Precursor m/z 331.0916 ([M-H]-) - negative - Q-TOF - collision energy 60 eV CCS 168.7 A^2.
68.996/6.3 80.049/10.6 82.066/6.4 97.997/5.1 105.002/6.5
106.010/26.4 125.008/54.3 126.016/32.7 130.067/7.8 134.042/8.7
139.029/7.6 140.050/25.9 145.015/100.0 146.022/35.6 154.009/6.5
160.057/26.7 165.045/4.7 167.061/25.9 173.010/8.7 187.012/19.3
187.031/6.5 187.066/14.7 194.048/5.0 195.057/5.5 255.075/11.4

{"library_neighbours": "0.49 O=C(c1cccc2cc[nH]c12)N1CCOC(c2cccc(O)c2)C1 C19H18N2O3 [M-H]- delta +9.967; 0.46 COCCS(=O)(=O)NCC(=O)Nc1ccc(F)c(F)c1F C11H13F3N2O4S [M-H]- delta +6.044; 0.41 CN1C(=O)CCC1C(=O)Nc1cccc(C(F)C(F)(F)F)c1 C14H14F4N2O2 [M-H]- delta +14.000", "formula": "C14H15F3N2O4", "precursor_ion": "C14H14F3N2O4-", "groups": "carboxylic acid; amide; methoxy; pyridine; pyrrolidine; trifluoromethyl", "smiles": "COCC1(C(=O)O)CCCN1C(=O)c1ccc(C(F)(F)F)cn1", "name": "2-(methoxymethyl)-1-[5-(trifluoromethyl)pyridine-2-carbonyl]pyrrolidine-2-carboxylic acid"}
